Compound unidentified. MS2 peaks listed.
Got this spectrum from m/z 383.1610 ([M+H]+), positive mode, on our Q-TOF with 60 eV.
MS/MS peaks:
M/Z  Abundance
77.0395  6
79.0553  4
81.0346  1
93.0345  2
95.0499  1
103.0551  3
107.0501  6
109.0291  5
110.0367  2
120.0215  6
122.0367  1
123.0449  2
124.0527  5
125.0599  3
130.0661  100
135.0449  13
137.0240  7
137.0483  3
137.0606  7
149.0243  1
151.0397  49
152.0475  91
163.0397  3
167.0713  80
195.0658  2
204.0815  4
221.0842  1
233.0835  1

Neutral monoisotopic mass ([M+H]+): 383.1610 - 1.0073 = 382.1537 Da
10 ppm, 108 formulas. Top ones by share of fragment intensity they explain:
C14H22N8O3S +0.4 ppm, 98%
C18H23FN2O6 -0.8 ppm, 97%
C21H22N2O5 +2.2 ppm, 98%
Fragment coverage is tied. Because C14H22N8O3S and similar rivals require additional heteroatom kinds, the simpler C21H22N2O5 is chosen (+2.2 ppm; RDBE 12).
Which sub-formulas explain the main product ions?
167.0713 C9H11O3+, loss of C12H12N2O2
151.0397 C8H7O3+, loss of C13H16N2O2
137.0606 C8H9O2+, loss of C13H14N2O3
135.0449 C8H7O2+, loss of C13H16N2O3
130.0661 C9H8N+, loss of C12H15NO5; indolylmethyl (quinolinium)
Here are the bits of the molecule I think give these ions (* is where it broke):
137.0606 *C(*)c1ccc(OC)c(O)c1
135.0449 *C(*)c1ccc(OC)c(O)c1
130.0661 *Cc1c[nH]c2ccccc12
Compound: c1ccc2c(CCC(=O)NC(C(=O)OC)c3ccc(OC)c(O)c3)c[nH]c2c1; Formula: C21H22N2O5
